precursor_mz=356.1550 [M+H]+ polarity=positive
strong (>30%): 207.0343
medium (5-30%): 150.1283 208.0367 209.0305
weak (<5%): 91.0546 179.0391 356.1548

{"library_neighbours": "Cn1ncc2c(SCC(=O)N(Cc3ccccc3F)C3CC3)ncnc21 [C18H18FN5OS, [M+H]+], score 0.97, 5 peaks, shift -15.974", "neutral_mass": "355.1467", "candidate_formulas": "C9H21F4N5O5 (-0.4 ppm), C18H21N5OS (+2.9 ppm), C15H17N9O2 (-7.9 ppm), C12H26N3O7P (-8.8 ppm), C8H22F4N7O2P (-8.9 ppm); 60 CHNOPSFCl formulas within 10 ppm", "formula": "C18H21N5OS", "fragments": "207.0343 C8H7N4OS+; 179.0391 C7H7N4S+; 150.1283 C10H16N+", "smiles": "CC(C)N(Cc1ccccc1)C(=O)CSc1ncnc2c1cnn2C", "instrument": "Bruker timsTOF Pro 2", "collision_energy": "20 eV", "ccs": "184.8"}
